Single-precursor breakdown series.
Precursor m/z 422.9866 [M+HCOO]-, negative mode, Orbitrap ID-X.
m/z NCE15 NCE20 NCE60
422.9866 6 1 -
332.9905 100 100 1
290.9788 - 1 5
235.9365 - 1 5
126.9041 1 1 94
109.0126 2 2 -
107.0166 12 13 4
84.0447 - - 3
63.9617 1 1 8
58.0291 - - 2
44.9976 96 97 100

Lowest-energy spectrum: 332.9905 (C11H11FIN2O-) on top. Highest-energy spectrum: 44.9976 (CHO2-) on top.
1. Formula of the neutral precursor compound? C12H12FIN2O3
2. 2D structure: CC(=O)NCC1CN(c2ccc(I)c(F)c2)C(=O)O1
